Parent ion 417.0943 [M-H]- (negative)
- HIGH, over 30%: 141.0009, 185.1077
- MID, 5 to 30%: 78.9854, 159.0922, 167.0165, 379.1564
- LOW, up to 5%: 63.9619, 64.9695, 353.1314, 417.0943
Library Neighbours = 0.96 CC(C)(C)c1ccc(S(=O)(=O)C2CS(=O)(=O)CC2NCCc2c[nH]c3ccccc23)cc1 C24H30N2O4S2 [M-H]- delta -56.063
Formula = C20H22N2O4S2
Smiles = O=S1(=O)CC(NCCc2c[nH]c3ccccc23)C(S(=O)(=O)c2ccccc2)C1
Instrument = Orbitrap ID-X
Collision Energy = NCE 20
